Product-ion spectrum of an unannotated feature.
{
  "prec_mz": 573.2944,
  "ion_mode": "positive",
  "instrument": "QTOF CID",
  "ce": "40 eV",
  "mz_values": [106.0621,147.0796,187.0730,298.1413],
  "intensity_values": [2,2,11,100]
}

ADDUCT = [2M+Na]+
NEUTRAL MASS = 275.1521
PRECURSOR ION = C32H42N2NaO6+
FRAGMENTS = 298.1413 C16H21NNaO3+
FORMULA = C16H21NO3
RDBE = 7
GROUPS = carboxylic acid; amide; benzene ring; piperidine
SMILES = Cc1cc(C)c(C(=O)N2CCCCC2C(=O)O)c(C)c1
NAME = 1-(2,4,6-trimethylbenzoyl)piperidine-2-carboxylic acid
